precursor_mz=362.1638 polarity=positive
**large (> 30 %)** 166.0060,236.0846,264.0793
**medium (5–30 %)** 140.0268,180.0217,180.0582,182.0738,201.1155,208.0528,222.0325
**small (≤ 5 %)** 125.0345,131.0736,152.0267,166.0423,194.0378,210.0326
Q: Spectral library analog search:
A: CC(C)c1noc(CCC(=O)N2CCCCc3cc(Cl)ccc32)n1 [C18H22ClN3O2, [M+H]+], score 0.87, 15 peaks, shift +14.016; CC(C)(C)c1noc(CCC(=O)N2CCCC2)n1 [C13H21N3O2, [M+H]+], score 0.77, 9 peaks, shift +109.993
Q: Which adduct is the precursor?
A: [M+H]+
Q: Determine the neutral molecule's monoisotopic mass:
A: 361.1557
Q: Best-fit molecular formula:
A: C19H24ClN3O2
Q: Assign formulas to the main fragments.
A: 236.0846 C13H15ClNO+; 208.0528 C11H11ClNO+; 182.0738 C10H13ClN+; 180.0582 C10H11ClN+; 180.0217 C9H7ClNO+; 166.0423 C9H9ClN+; 166.0060 C8H5ClNO+; 140.0268 C7H7ClN+
Q: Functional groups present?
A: amide; benzene ring; aryl chloride
Q: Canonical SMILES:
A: CC(C)(C)c1noc(CCC(=O)N2CCCCc3c(Cl)cccc32)n1
Q: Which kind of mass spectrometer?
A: Bruker timsTOF Pro 2
Q: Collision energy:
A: 40 eV
Q: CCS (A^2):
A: 189.9
